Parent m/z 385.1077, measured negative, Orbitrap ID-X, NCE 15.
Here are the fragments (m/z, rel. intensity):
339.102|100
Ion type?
[M+HCOO]-
What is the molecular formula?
C15H20N2O5S
Formula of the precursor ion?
C16H21N2O7S-
Which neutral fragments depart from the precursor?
CH2O2 (formic acid from the adduct) to 339.102
What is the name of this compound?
3-(5,5-dimethyl-2-oxooxolan-3-yl)-N-(4-sulfamoylphenyl)propanamide
Write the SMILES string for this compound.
CC1(C)CC(CCC(=O)Nc2ccc(S(N)(=O)=O)cc2)C(=O)O1
